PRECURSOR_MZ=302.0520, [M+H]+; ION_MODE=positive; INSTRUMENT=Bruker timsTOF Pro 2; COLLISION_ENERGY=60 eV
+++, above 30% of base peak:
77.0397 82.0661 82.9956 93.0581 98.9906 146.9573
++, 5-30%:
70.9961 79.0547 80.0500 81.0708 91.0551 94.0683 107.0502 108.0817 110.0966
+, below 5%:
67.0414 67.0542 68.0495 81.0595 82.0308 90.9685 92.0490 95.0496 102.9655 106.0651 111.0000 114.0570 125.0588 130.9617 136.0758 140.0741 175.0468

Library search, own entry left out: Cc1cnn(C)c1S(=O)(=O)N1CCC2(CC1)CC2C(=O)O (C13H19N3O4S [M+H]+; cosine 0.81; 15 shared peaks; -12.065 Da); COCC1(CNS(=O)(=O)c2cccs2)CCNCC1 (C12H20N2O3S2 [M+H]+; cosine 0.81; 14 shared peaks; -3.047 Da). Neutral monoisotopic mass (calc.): 301.0442. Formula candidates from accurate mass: C12H13ClFN3OS (-1.5 ppm), C12H15NO4S2 (+1.6 ppm), C8H14F2N3O3PS (-4.8 ppm), C10H4FN9O2 (-8.2 ppm); 53 CHNOPSFCl formulas within 10 ppm. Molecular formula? C12H15NO4S2. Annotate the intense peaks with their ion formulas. 146.9573 C4H3O2S2+, 93.0581 C6H7N+, 82.9956 C4H3S+, 82.0661 C5H8N+, 77.0397 C6H5+. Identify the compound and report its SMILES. O=C(O)C1CC12CCN(S(=O)(=O)c1cccs1)CC2.
